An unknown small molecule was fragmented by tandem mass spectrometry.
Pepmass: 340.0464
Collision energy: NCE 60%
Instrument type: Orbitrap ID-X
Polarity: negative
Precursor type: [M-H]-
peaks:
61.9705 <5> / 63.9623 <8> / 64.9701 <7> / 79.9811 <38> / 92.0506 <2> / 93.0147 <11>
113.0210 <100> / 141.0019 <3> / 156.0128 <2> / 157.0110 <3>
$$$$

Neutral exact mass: 341.0533
Precursor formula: C15H12F2NO4S-
List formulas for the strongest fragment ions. 113.0210 C6H3F2-, 93.0147 C6H2F-, 79.9811 H2NO2S-
Suggest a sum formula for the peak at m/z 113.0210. C6H3F2-
What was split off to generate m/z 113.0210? C9H9NO4S
Candidate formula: C15H13F2NO4S
RDB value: 9
functional_groups: carboxylic acid, sulfonamide, benzene ring, aryl fluoride
Suggested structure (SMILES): CC(NS(=O)(=O)c1cccc(C(=O)O)c1)c1cc(F)ccc1F
